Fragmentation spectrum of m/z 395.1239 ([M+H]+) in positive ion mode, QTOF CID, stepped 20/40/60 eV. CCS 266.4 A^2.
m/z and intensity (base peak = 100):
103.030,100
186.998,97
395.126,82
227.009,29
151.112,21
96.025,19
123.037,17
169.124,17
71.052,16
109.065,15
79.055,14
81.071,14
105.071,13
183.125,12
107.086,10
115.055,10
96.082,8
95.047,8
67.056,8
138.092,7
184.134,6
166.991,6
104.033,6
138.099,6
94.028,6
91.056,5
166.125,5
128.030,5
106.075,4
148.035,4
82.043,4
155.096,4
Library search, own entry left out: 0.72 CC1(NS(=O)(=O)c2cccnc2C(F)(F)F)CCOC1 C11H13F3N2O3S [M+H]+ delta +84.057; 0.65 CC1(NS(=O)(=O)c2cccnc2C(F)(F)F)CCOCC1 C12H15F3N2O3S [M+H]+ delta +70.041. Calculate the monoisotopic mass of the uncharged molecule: 394.1174. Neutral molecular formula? C16H21F3N2O4S. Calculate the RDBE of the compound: 6. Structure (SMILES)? O=S(=O)(NC(C1CCCO1)C1(CO)CCC1)c1cccnc1C(F)(F)F.
